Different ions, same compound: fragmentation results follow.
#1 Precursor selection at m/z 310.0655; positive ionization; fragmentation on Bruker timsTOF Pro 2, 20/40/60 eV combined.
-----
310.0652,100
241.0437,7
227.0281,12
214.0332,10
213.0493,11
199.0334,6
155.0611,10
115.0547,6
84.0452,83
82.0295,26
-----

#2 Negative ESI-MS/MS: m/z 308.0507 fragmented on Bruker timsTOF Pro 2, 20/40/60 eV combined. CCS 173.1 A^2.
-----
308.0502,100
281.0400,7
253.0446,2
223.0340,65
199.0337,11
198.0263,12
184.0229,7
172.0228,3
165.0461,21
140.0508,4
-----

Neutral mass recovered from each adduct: 309.0582 from 310.0655 as [M+H]+; 309.0580 from 308.0507 as [M-H]-.
formula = C16H11N3O2S
fragments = from the [M-H]- precursor, 281.0400 C15H9N2O2S-, 223.0340 C13H7N2S-, 199.0337 C11H7N2S-, 198.0263 C11H6N2S-, 184.0229 C11H6NS-
smiles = Cc1cc(C(=O)Nc2sc(-c3ccccc3)cc2C#N)on1
